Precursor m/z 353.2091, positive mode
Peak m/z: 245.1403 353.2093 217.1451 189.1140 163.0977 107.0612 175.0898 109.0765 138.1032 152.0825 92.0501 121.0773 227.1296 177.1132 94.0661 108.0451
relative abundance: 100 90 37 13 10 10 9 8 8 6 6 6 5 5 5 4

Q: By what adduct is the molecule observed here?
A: [M+H]+
Q: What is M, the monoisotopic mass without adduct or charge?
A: 352.2012
Q: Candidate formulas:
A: C19H24N6O (+1.9 ppm), C18H29ClN4O (-3.3 ppm), C21H33ClS (+7.6 ppm), C12H29N6O4P (+8.6 ppm); 36 CHNOPSFCl formulas within 10 ppm
Q: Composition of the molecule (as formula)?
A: C19H24N6O
Q: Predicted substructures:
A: amide, pyridine, piperidine, pyrimidine
Q: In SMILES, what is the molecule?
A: Cc1ccc(NC(=O)C2CCCN(c3cc(NC4CC4)ncn3)C2)nc1
Q: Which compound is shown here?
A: 1-[6-(cyclopropylamino)pyrimidin-4-yl]-N-(5-methylpyridin-2-yl)piperidine-3-carboxamide
Q: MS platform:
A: Bruker timsTOF Pro 2
Q: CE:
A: stepped 20/40/60 eV
Q: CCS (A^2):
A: 190.9
